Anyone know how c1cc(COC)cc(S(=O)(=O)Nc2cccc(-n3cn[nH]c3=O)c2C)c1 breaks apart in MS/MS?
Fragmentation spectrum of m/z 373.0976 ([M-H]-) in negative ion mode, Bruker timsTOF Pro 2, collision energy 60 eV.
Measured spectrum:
(63.963,5) "O2S-"; (89.040,6) "C7H5-"; (90.047,8) "C7H6-"; (106.042,8); (107.050,13) "C7H7O-"; (121.066,100) "C8H9O-"; (131.061,6); (137.061,24); (144.056,14) "C8H6N3-"; (145.065,29); (146.073,27) "C8H8N3-"; (147.057,4); (154.008,9); (155.017,4) "C7H7O2S-"; (172.050,4) "C9H6N3O-"; (174.015,2); (185.028,37) "C8H9O3S-"; (235.090,2)
